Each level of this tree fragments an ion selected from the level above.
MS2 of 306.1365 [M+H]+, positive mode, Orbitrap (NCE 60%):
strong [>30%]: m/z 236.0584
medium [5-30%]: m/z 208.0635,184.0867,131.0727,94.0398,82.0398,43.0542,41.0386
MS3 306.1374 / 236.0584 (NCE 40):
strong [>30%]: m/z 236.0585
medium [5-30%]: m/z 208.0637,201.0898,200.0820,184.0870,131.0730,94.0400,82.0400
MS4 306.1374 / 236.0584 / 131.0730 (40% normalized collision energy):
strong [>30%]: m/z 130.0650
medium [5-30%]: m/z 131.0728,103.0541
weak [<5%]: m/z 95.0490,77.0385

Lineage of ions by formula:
C16H21ClN3O+, minus C5H10 gives C11H11ClN3O+
Question: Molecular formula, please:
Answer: C16H20ClN3O
Question: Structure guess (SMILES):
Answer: Cc1c(Cl)cccc1-n1ccnc(NCCC(C)C)c1=O
